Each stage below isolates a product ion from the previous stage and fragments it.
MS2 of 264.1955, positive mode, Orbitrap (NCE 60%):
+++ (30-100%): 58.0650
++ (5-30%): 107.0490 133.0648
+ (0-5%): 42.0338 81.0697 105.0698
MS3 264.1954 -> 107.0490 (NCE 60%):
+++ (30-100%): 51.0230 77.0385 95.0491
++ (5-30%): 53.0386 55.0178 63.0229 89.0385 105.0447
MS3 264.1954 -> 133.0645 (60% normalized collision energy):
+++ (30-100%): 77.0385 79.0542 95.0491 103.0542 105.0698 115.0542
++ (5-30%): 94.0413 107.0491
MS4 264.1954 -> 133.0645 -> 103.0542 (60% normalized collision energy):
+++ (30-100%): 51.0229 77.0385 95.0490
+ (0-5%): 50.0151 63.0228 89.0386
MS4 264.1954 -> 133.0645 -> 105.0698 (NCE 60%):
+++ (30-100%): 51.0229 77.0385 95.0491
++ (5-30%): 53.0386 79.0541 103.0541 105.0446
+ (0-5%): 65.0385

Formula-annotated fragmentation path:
C16H26NO2+ -(C9H19NO)-> C7H7O+
C16H26NO2+ -(C7H17NO)-> C9H9O+ -(CH2O)-> C8H7+
C16H26NO2+ -(C7H17NO)-> C9H9O+ -(CO)-> C8H9+
Question: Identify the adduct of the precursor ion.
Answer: [M+H]+
Question: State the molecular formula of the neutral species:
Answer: C16H25NO2
Question: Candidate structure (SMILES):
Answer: CN(C)CC(c1ccc(O)cc1)C1(O)CCCCC1
Question: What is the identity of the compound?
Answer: Desvenlafaxine
